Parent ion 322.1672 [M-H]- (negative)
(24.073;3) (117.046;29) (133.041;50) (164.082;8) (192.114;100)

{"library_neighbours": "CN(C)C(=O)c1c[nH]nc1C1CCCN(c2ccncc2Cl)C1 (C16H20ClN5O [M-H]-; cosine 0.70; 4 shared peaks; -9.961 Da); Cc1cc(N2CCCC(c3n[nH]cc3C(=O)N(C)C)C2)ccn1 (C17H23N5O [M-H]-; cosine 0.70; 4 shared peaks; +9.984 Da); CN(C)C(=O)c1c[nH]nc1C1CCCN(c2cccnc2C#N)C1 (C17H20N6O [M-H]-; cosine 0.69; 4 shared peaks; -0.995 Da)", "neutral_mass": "323.1746", "formula": "C18H21N5O", "fragments": "192.114 C10H14N3O-, 164.082 C8H10N3O-, 133.041 C7H5N2O-, 117.046 C7H5N2-", "smiles": "CN(C)C(=O)c1c[nH]nc1C1CCCN(c2ccc(C#N)cc2)C1", "instrument": "Bruker timsTOF Pro 2", "collision_energy": "40 eV", "ccs": "205.3"}
